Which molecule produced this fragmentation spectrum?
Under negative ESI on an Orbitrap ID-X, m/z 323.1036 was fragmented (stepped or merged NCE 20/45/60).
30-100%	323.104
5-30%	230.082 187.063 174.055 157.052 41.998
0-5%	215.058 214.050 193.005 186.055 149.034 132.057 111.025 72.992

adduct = [M-H]-
neutral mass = 324.1110
formula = C18H16N2O4
smiles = COc1ccc(C2(C(=O)Nc3cc(-c4ccco4)no3)CC2)cc1
name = N-[3-(FURAN-2-YL)-1,2-OXAZOL-5-YL]-1-(4-METHOXYPHENYL)CYCLOPROPANE-1-CARBOXAMIDE
